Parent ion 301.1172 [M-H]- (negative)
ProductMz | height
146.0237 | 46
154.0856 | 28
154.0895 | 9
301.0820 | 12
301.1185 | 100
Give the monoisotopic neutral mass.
302.1242
Formula:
C14H17F3N2O2
Main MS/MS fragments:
146.0237 C8H4NO2-
Which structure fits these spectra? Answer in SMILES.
O=C(NCC(O)C1CCCC1)c1cccnc1C(F)(F)F
Instrument:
Bruker timsTOF Pro 2
Collision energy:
20 eV
CCS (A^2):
177.2
